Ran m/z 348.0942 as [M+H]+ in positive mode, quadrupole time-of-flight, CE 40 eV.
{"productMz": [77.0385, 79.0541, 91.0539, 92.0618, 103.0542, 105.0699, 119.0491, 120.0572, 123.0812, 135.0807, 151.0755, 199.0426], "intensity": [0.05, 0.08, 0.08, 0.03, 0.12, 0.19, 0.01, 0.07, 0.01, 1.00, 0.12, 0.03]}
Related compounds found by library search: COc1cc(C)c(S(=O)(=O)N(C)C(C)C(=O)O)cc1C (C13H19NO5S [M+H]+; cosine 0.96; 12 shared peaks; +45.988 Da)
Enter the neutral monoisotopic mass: 347.0861
Which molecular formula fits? C14H21NO5S2
Note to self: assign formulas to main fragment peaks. 135.0807 C9H11O+; 120.0572 C8H8O+; 105.0699 C8H9+; 103.0542 C8H7+; 91.0539 C7H7+
Diagnostic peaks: 77.0385 = phenyl
Index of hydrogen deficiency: 5
Functional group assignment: sulfone, methoxy, sulfonamide, benzene ring
Connectivity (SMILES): O=S(C)(=O)C1(CNS(=O)(=O)c2cc(C)c(OC)cc2C)CC1
